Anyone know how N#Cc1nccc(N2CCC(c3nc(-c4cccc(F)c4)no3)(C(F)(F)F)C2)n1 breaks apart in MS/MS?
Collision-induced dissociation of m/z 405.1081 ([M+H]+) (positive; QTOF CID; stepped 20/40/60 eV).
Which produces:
405.1087   100; 133.0515   61; 241.0703   45; 149.0517   11; 137.0214   10; 221.0640   7; 269.0648   6; 173.0828   6; 95.0293   5; 201.0578   5;
104.0249   4; 109.0264   3; 163.0310   3; 268.0809   2; 106.0404   2
